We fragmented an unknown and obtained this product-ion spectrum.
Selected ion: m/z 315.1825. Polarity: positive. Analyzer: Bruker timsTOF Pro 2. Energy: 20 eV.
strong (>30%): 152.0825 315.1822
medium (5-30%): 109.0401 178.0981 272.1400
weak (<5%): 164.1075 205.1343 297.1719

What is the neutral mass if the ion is [M+H]+? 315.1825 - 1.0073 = 314.1752 Da.
Taking C17H22N4O2 from the 28 candidates at 10 ppm (+3.0 ppm error, RDBE 9).
Taking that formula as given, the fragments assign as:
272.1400 C15H18N3O2+, loss of C2H5N
178.0981 C9H12N3O+, loss of C8H11NO
152.0825 C7H10N3O+, loss of C10H13NO
109.0401 C5H5N2O+, loss of C12H18N2O
Here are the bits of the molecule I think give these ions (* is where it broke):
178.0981 *CCN(CC*)C(=O)c1cn(C)cn1
109.0401 *C(=O)c1cn(C)cn1
All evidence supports C17H22N4O2 with the connectivity n1(C)cnc(C(=O)N2CCN(c3ccccc3OCC)CC2)c1.
